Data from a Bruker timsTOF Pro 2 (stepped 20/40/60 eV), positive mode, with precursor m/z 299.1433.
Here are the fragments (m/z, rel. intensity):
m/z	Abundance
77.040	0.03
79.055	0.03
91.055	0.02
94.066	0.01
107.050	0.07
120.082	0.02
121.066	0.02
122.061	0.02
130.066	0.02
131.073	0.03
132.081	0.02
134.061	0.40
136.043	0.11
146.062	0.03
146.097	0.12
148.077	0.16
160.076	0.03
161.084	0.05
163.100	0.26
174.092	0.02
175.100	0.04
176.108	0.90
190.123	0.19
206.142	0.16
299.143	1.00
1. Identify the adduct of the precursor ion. [M+H]+
2. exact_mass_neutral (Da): 298.1351
3. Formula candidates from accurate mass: C14H19F5O (+1.4 ppm), C12H27O4PS (-2.5 ppm), C14H22N2O3S (+3.1 ppm), C13H25Cl2FN2 (-6.2 ppm); 31 CHNOPSFCl formulas within 10 ppm
4. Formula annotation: C14H22N2O3S
5. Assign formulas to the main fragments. 206.142 C12H18N2O+, 190.123 C12H16NO+, 176.108 C11H14NO+, 163.100 C10H13NO+, 148.077 C9H10NO+, 146.097 C10H12N+, 136.043 C4H10NO2S+, 134.061 C8H8NO+
6. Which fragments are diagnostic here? 77.040 = phenyl
7. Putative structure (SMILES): CCS(=O)(=O)NCCN1CC(C)Oc2ccc(C)cc21
